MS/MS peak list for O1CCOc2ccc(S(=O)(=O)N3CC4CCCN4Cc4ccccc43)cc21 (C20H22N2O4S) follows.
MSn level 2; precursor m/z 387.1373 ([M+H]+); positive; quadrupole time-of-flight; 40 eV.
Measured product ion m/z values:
(117.0576, 31) C8H7N+
(118.0653, 78) C8H8N+
(120.0808, 39) C8H10N+
(130.0653, 33) C9H8N+
(143.0733, 61) C10H9N+
(145.0765, 68) C9H9N2+
(173.1082, 39) C11H13N2+
(187.1236, 100) C12H15N2+
CCS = 185.1
